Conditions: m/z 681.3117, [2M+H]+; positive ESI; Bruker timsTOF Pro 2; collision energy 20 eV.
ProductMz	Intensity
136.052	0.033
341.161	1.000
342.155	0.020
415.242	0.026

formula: C18H20N4O3
fragments: 341.161 C18H21N4O3+; 136.052 C6H6N3O+
smiles: Cc1nnccc1NC(=O)N1CCC(c2ccccc2C(=O)O)CC1
